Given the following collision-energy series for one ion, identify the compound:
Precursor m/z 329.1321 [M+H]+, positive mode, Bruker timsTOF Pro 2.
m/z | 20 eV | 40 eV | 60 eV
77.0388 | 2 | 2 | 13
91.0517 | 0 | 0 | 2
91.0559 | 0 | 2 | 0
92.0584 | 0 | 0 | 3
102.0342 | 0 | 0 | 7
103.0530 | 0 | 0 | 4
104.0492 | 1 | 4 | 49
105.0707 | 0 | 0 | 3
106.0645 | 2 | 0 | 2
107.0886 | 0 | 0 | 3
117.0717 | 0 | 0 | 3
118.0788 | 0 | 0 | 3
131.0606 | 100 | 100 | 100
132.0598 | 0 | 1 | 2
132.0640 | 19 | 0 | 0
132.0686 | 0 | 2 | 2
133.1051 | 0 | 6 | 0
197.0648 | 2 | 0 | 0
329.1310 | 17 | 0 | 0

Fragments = 131.0606 C8H7N2+, 104.0492 C7H6N+, 77.0388 C6H5+
Formula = C18H20N2O2S
Smiles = CC(C)(C)c1ccc(S(=O)(=O)N(CC#N)c2ccccc2)cc1
